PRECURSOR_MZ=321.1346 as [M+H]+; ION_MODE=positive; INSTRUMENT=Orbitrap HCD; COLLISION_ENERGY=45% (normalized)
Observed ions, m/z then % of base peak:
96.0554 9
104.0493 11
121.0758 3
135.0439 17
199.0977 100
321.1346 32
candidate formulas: C18H16N4O2 (0.0 ppm), C10H17F5N4O2 (+0.5 ppm), C12H23F3O4S (+1.3 ppm), C8H22F2N6OS2 (+2.7 ppm); 27 CHNOPSFCl formulas within 5 ppm
formula: C18H16N4O2
fragments: 199.0977 C11H11N4+, 135.0439 C8H7O2+
rdbe: 13
smiles: Nc1nc(-c2ccccc2)nc(N)c1Cc1ccc2c(c1)OCO2
